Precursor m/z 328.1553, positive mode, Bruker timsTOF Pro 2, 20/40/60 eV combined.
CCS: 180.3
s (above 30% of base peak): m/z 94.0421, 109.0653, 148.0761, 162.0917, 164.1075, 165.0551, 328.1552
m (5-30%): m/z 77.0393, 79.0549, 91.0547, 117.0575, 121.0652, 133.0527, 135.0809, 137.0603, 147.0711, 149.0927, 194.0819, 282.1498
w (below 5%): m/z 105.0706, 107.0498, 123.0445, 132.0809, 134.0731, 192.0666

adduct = [M+H]+
candidate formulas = C9H22FN7O3S (-2.6 ppm), C19H21NO4 (+3.0 ppm), C11H26ClN5O2S (-4.7 ppm); 38 CHNOPSFCl formulas within 10 ppm
formula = C19H21NO4
fragments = 165.0551 C9H9O3+, 164.1075 C10H14NO+, 162.0917 C10H12NO+, 148.0761 C9H10NO+, 135.0809 C9H11O+, 109.0653 C7H9O+, 94.0421 C6H6O+, 77.0393 C6H5+
name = 2-(6-methoxy-1,2,3,4-tetrahydroisoquinolin-2-yl)-2-(3-methoxyphenyl)acetic acid
smiles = COc1cccc(C(C(=O)O)N2CCc3cc(OC)ccc3C2)c1
